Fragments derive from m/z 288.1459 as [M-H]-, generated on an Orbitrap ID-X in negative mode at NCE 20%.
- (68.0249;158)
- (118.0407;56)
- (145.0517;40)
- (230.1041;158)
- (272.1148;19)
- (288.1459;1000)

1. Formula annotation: C14H19N5O2
2. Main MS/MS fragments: 230.1041 C11H12N5O-; 145.0517 C7H5N4-; 68.0249 C2H2N3-
3. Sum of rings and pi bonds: 8
4. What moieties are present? amide; alcohol; pyridine
5. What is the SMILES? CC(C)(O)C(C)(C)NC(=O)c1ccc(-n2cncn2)nc1
